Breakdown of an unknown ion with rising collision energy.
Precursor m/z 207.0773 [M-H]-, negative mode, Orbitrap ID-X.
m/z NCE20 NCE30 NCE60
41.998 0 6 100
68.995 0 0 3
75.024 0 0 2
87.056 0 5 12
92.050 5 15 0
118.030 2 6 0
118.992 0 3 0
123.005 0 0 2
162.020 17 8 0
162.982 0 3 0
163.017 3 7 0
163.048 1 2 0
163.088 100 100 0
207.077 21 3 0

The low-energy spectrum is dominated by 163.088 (C9H11N2O-), the high-energy spectrum by 41.998 (CNO-).
1. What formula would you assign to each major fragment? 163.088 C9H11N2O-; 162.020 C8H4NO3-; 92.050 C6H6N-; 87.056 C3H7N2O-; 41.998 CNO-
2. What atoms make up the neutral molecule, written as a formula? C10H12N2O3
3. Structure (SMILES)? CN(C)C(=O)Nc1cccc(C(=O)O)c1
